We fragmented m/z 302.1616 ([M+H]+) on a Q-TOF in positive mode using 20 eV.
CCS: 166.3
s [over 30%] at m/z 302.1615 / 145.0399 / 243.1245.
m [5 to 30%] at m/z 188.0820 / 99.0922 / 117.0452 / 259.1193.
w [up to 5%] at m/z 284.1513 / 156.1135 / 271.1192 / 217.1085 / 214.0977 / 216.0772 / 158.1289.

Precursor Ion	C15H20N5O2+
Neutral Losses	H2O (water) to 284.1513
Formula	C15H19N5O2
Rdbe	9
Smiles	CNC(=O)CN1CCN(C(=O)c2ccc3cc[nH]c3n2)CC1
